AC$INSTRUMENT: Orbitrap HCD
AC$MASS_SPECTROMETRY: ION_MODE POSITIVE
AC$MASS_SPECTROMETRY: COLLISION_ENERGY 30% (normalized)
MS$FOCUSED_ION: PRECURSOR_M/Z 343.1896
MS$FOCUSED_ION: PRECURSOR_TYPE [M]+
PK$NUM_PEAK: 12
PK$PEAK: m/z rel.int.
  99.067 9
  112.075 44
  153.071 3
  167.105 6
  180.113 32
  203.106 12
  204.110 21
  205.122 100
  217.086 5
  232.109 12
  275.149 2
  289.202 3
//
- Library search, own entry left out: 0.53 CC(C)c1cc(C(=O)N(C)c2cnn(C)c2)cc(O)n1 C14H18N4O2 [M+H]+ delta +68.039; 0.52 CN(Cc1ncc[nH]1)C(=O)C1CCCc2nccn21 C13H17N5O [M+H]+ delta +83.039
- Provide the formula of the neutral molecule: C19H25N3O3
- Which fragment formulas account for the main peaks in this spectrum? 205.122 C13H17O2+, 203.106 C13H15O2+, 180.113 C9H14N3O+, 112.075 C6H10NO+, 99.067 C5H9NO+
- Substructure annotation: amide; phenol; benzene ring; pyrazole
- Report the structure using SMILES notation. Cc1c(C)c2c(c(C)c1O)CCC(C)(C(=O)NCCn1cccn1)O2
